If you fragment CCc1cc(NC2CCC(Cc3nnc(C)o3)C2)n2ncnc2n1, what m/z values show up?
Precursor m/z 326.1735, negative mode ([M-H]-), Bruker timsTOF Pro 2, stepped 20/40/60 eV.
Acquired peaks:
(83.036 5)
(161.073 4)
(162.079 16)
(239.105 15)
(240.113 4)
(269.152 15)
(284.163 28)
(326.174 100)
CCS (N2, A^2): 179.5
